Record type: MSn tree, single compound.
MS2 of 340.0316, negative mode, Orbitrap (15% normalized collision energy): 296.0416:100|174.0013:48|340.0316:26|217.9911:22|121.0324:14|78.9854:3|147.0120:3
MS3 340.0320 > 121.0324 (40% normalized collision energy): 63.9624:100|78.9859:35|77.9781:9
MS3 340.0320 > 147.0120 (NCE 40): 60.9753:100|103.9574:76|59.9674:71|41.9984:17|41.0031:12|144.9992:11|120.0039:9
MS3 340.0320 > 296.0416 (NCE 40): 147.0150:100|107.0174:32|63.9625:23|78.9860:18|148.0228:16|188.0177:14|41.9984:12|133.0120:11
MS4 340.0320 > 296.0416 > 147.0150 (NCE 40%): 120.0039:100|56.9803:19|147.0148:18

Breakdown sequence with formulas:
C14H14NO5S2- -(C10H5NO3S)-> C4H9O2S-
C14H14NO5S2- -(C9H7NO2S)-> C5H7O3S-
C14H14NO5S2- -(CO2)-> C13H14NO3S2- -(C5H9O3S)-> C8H5NS-
- Adduct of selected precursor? [M-H]-
- Molecular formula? C14H15NO5S2
- Please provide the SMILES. c12ccc(NC(=O)CS(=O)(=O)C(C)C)cc1cc(C(=O)O)s2
